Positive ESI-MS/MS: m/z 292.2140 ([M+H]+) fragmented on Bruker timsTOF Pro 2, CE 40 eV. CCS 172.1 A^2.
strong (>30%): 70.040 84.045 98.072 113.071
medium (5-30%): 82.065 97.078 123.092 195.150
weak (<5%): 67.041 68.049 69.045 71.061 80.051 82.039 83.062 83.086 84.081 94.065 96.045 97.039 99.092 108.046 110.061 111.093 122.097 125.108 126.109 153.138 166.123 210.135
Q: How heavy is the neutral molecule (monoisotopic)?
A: 291.2059
Q: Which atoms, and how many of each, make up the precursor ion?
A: C15H26N5O+
Q: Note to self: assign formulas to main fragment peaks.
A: 113.071 C5H9N2O+, 98.072 C4H8N3+, 84.045 C4H6NO+
Q: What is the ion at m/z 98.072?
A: C4H8N3+
Q: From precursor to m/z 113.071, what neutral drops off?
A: C10H17N3
Q: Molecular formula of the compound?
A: C15H25N5O
Q: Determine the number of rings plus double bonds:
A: 6
Q: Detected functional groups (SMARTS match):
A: lactam, secondary amine
Q: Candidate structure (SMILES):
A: CCn1nncc1CNC1CC(=O)N(C2CCCCC2)C1
